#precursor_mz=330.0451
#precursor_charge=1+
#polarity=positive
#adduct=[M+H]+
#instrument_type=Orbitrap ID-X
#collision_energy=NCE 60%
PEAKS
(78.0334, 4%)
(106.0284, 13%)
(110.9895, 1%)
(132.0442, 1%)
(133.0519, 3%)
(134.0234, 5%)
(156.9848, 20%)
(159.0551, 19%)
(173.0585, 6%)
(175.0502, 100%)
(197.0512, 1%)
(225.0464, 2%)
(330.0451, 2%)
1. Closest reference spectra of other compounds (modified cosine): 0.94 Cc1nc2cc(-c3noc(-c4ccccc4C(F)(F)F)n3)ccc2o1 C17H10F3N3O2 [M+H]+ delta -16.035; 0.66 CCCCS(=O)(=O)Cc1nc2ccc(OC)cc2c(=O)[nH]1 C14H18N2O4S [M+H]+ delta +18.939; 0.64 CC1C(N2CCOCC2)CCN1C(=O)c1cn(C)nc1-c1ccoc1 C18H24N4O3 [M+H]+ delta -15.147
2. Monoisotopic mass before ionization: 329.0367
3. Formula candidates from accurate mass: C10H13F2NO7S (-0.8 ppm), C16H9ClFN3O2 (+3.3 ppm), C10H11ClF3N3O4 (-3.6 ppm), C13H15NO5S2 (-4.1 ppm), C11H9F2N5O3S (-4.8 ppm); 43 CHNOPSFCl formulas within 5 ppm
4. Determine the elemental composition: C16H9ClFN3O2
5. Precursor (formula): C16H10ClFN3O2+
6. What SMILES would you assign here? Cc1nc2cc(-c3noc(-c4c(F)cccc4Cl)n3)ccc2o1
